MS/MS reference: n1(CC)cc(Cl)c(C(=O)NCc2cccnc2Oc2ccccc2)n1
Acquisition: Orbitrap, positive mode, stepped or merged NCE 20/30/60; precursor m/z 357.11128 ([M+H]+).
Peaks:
30-100%	184.07565 [C12H10NO+]; 357.11072 [C18H18ClN4O2+]
5-30%	129.06981; 156.08068 [C11H10N+]; 183.06799
0-5%	96.04433 [C5H6NO+]; 128.06198; 157.01629 [C6H6ClN2O+]; 166.06517 [C12H8N+]; 167.07300 [C12H9N+]; 172.07577 [C11H10NO+]; 175.02705
